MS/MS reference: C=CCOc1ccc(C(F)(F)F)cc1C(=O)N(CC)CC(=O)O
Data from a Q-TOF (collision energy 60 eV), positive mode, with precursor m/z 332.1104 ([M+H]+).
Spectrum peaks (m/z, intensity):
Intense (>30%): 189.0173 161.0217 [C7H4F3O+] 145.0266 [C7H4F3+] 133.0457
Moderate (5-30%): 201.0152 181.0468 173.0223 164.0438 163.0356 [C10H5F2+] 159.0422 [C8H6F3+] 153.0512 [C9H7F2+] 145.0449 132.0564 [C9H8O+] 131.0497 [C9H7O+] 127.0363 115.0543 [C9H7+] 113.0199 109.0448 83.0288
Faint (<5%): 151.0360
CCS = 170.3
